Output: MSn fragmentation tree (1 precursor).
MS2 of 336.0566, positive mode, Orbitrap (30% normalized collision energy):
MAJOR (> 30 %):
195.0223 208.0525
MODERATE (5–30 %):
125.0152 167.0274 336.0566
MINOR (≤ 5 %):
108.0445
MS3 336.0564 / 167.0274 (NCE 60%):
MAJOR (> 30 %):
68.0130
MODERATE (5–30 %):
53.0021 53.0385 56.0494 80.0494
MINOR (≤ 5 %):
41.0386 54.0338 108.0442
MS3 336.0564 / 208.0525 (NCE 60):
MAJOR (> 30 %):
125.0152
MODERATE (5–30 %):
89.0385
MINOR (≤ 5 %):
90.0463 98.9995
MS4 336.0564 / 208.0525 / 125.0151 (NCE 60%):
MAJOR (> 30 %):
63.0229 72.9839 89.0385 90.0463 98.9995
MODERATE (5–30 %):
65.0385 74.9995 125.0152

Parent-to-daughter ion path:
C15H15ClN3O2S+, minus C8H8ClNO gives C7H7N2OS+
C15H15ClN3O2S+, minus C4H4N2OS gives C11H11ClNO+, minus C4H5NO gives C7H6Cl+
Question: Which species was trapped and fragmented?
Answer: [M+H]+
Question: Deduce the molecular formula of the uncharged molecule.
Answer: C15H14ClN3O2S
Question: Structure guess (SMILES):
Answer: O=C(CC1CSc2nccc(=O)n21)NCc1ccccc1Cl
